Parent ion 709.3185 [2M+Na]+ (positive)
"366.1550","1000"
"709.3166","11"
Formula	C17H21N5O3
Rdbe	10
Instrument	Bruker timsTOF Pro 2
Collision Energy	20 eV
Ccs	266.3
